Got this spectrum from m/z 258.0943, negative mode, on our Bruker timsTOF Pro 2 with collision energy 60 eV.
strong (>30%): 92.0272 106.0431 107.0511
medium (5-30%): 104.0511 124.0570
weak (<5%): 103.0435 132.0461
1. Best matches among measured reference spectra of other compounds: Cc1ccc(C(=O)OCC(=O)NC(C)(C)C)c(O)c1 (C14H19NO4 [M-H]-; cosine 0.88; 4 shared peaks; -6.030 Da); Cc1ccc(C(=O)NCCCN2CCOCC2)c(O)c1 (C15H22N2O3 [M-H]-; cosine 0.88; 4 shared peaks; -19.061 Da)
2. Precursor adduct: [M-H]-
3. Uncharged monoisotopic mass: 259.1009
4. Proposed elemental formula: C15H14FNO2
5. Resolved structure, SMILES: Cc1cc(O)cc(C(=O)Nc2ccc(C)c(F)c2)c1
